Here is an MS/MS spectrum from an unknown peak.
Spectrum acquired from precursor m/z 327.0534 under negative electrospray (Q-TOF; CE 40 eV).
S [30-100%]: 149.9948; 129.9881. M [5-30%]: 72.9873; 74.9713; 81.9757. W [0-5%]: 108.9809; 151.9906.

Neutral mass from [M-H]-: 327.0534 + 1.0073 = 328.0607 Da.
92 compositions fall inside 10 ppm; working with C13H11F3N4OS (+0.3 ppm; RDBE 9).
Sub-formulas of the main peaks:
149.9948 C3H2F2N3S-, loss of C10H8FNO
129.9881 C3HFN3S-, loss of C10H9F2NO
Fragmentation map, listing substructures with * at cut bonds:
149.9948 *Nc1nnc(C(F)F)s1
It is 1-[5-(difluoromethyl)-1,3,4-thiadiazol-2-yl]-3-[(1R,2S)-2-(4-fluorophenyl)cyclopropyl]urea, C13H11F3N4OS; SMILES string O=C(Nc1nnc(C(F)F)s1)NC1CC1c1ccc(F)cc1.
